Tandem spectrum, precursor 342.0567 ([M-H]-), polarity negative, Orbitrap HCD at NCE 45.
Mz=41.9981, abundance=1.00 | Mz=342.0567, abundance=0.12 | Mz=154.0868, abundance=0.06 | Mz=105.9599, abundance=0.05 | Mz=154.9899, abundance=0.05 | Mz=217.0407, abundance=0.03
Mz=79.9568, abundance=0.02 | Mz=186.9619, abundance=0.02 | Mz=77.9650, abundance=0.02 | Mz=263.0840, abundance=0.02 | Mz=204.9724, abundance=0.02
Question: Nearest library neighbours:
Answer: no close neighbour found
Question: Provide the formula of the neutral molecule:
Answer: C15H18ClNO4S
Question: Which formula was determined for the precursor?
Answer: C15H17ClNO4S-
Question: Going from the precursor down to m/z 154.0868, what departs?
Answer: C7H5ClO2S
Question: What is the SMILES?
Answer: CC1(C(=O)NS(=O)(=O)Cc2cccc(Cl)c2)CC2CCC1O2
